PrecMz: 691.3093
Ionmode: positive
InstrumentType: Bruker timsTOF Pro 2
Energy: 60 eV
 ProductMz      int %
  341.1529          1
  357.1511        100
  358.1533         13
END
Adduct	[2M+Na]+
Formula	C17H20F2N4O
